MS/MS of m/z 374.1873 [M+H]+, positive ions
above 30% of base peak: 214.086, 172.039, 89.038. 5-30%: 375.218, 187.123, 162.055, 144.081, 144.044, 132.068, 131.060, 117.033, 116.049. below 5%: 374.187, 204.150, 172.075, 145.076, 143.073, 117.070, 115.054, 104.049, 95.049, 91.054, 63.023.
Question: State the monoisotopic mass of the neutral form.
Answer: 373.1790
Question: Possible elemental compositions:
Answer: C11H26F2N7O3P (-0.7 ppm), C16H23N9S (+0.8 ppm), C23H23N3O2 (+2.7 ppm), C15H27N5O4S (+4.4 ppm); 36 CHNOPSFCl formulas within 5 ppm
Question: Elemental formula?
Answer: C23H23N3O2
Question: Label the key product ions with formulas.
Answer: 214.086 C13H12NO2+, 187.123 C12H15N2+, 172.039 C10H6NO2+, 144.081 C10H10N+, 144.044 C9H6NO+
Question: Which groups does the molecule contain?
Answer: amide, benzene ring, pyridine, indole
Question: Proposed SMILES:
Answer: CC(C)n1cc(C(=O)NCCc2c[nH]c3ccccc23)c2ccccc2c1=O
Question: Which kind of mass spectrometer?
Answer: Orbitrap ID-X, MSn scans merged into one pseudo-MS2
Question: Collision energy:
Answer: merged NCE 20/30/40/60
